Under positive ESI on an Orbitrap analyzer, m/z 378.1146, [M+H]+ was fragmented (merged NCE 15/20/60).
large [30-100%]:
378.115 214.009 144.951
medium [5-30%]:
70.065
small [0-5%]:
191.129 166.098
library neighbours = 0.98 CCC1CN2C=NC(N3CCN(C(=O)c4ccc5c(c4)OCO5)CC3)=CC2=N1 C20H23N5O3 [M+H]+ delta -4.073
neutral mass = 377.1077
candidate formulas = C17H19F4NO2S (+0.2 ppm), C15H22ClFN3O3P (+0.5 ppm), C17H20ClN5OS (-1.0 ppm), C12H14F3N7O4 (+3.7 ppm); 58 CHNOPSFCl formulas within 5 ppm
formula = C17H20ClN5OS
fragments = 214.009 C9H9ClNOS+; 191.129 C10H15N4+; 166.098 C8H12N3O+; 144.951 C5H2ClOS+; 70.065 C4H8N+
name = 1-(5-CHLOROTHIOPHENE-2-CARBONYL)-4-{2-ETHYL-2H,3H-IMIDAZO[1,2-C]PYRIMIDIN-7-YL}PIPERAZINE
smiles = CCC1CN2C=NC(N3CCN(C(=O)c4ccc(Cl)s4)CC3)=CC2=N1
